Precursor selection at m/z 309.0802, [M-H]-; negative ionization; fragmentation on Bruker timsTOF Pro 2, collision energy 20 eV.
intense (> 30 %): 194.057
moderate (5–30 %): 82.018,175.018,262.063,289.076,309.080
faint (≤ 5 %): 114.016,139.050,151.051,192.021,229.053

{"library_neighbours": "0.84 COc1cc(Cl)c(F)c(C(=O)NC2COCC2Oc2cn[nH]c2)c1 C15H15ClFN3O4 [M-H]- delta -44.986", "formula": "C13H12F2N4O3", "precursor_ion": "C13H11F2N4O3-", "fragments": "289.076 C13H10FN4O3-; 262.063 C12H9FN3O3-; 194.057 C8H8N3O3-", "smiles": "O=C(NC1COCC1Oc1cn[nH]c1)c1ncc(F)cc1F"}
